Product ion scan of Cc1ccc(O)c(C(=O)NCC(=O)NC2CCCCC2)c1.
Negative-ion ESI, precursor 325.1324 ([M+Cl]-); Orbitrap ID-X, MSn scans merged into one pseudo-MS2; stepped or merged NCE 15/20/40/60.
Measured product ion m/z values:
41.9984 / 3 <CNO->, 73.0407 / 2 <C2H5N2O->, 74.0248 / 12, 107.0503 / 35 <C7H7O->, 116.0507 / 10 <C8H6N->, 118.0665 / 3 <C8H8N->, 132.0456 / 3 <C8H6NO->, 135.0452 / 3 <C8H7O2->, 146.0613 / 3 <C9H8NO->, 155.1190 / 10 <C8H15N2O->, 164.0717 / 14 <C9H10NO2->, 232.1344 / 7, 289.1554 / 100 <C16H21N2O3->
